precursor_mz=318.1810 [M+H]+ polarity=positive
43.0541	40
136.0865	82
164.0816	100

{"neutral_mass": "317.1739", "formula": "C17H23N3O3", "fragments": "164.0816 C8H10N3O+; 136.0865 C7H10N3+; 43.0541 C3H7+", "smiles": "O=C(c1ccnc(NC(=O)C(C)C)c1)N1CCOCC1C1CC1", "name": "N-[4-(3-cyclopropylmorpholine-4-carbonyl)pyridin-2-yl]-2-methylpropanamide", "instrument": "Orbitrap ID-X", "collision_energy": "NCE 60%"}
